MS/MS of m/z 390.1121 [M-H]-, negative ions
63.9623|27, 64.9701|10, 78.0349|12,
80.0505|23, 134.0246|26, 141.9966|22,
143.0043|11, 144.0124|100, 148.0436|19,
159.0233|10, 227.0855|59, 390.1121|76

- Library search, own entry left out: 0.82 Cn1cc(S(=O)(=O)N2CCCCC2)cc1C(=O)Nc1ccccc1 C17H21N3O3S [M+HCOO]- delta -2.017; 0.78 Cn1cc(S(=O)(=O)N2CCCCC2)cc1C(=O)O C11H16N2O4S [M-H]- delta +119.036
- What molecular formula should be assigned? C18H21N3O5S
- Which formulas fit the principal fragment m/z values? 227.0855 C10H15N2O2S-, 148.0436 C5H10NO2S-, 144.0124 C5H6NO2S-, 141.9966 C5H4NO2S-, 134.0246 C7H4NO2-, 80.0505 C5H6N-, 78.0349 C5H4N-, 63.9623 O2S-
- Structural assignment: C1CCCN(S(=O)(=O)c2cc(C(=O)Nc3ccc4c(c3)OCO4)n(C)c2)C1
- Instrument: Orbitrap ID-X, MSn scans merged into one pseudo-MS2
- Collision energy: merged NCE 20/40/45/60
